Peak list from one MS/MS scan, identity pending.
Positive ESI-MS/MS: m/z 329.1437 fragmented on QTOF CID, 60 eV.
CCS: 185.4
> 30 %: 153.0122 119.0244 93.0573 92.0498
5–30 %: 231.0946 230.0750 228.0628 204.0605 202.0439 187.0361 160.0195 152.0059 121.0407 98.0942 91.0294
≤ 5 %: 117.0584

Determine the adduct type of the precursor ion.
[M+H]+
MONOISOTOPIC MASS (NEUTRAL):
328.1358
Precursor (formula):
C17H21N4OS+
Peak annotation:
153.0122 C6H5N2OS+, 119.0244 C6H3N2O+, 92.0498 C6H6N+
Which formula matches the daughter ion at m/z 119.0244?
C6H3N2O+
Which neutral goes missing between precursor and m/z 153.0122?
C11H16N2
Empirical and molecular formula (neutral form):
C17H20N4OS
Equivalents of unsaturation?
10
functional_groups:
urea, thioether, pyridine
What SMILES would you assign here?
c1cccnc1CN(C(=O)Nc1ccc(SCC)nc1)C1CC1
